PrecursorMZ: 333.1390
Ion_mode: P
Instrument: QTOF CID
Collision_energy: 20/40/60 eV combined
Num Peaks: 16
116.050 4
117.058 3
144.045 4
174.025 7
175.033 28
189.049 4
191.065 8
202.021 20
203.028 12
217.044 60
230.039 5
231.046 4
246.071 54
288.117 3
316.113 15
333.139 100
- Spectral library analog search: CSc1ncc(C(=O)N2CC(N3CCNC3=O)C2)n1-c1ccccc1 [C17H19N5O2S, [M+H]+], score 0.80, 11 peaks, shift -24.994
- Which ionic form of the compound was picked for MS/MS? [M+H]+
- Candidate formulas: C8H22ClFN8OS (+2.2 ppm), C16H20N4O2S (+3.1 ppm), C11H26FN2O4PS (-5.3 ppm); 64 CHNOPSFCl formulas within 10 ppm
- Candidate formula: C16H20N4O2S
- Formula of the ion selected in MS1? C16H21N4O2S+
- Report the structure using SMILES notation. CSc1ncc(C(=O)NCC(C)(C)C(N)=O)n1-c1ccccc1
